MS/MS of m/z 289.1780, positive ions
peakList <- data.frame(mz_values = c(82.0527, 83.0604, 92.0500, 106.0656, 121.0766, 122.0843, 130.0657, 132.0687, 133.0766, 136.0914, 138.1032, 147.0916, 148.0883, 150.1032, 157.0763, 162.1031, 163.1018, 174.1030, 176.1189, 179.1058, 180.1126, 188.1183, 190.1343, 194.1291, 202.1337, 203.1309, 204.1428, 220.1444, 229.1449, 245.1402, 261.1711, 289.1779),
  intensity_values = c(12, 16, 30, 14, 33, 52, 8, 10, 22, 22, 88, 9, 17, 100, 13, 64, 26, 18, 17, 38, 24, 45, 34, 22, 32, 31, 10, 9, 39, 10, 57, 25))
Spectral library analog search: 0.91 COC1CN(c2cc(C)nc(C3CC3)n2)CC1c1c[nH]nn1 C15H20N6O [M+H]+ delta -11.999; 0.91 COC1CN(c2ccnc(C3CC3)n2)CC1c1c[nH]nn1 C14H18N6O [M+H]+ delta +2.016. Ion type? [M+H]+. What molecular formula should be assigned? C14H20N6O. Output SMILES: CCc1nc(C)cc(N2CC(OC)C(c3c[nH]nn3)C2)n1. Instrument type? Bruker timsTOF Pro 2. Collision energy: 40 eV. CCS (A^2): 171.4.
